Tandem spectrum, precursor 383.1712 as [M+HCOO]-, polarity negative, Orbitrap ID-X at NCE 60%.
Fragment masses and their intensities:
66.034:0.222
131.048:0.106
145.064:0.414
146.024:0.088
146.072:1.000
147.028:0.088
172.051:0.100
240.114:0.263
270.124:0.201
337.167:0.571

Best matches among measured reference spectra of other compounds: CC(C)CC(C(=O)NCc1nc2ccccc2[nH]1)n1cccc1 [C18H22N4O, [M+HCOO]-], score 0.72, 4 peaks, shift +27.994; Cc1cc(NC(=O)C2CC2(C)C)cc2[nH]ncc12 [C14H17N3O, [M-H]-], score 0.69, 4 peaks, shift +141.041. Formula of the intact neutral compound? C19H22N4O2. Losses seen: CH2O2 (formic acid from the adduct) to 337.167. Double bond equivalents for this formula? 11. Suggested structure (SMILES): Cc1nc2ccc(NC(=O)CC3(n4cccc4)CCOCC3)cc2[nH]1. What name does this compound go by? N-(2-methyl-1H-benzimidazol-6-yl)-2-[4-(1H-pyrrol-1-yl)tetrahydro-2H-pyran-4-yl]acetamide.
